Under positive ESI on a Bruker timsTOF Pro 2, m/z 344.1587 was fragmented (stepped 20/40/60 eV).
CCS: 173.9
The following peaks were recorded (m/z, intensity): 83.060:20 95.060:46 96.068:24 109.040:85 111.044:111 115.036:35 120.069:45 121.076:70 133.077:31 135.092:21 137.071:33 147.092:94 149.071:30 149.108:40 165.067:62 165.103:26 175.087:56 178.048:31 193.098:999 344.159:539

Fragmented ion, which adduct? [M+H]+
What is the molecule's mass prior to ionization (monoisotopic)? 343.1508
Formula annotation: C16H20F3N3O2
Looking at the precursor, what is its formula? C16H21F3N3O2+
Interpreted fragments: 193.098 C10H13N2O2+; 165.067 C8H9N2O2+; 121.076 C7H9N2+; 111.044 C6H7O2+; 109.040 C5H5N2O+
What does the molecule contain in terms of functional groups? amide, imidazole, trifluoromethyl
Give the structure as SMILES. Cn1ccnc1C1OCCCC1C(=O)N1CC=C(C(F)(F)F)CC1
Can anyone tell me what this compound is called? 1-[(2R,3R)-2-(1-methyl-1H-imidazol-2-yl)oxane-3-carbonyl]-4-(trifluoromethyl)-1,2,3,6-tetrahydropyridine
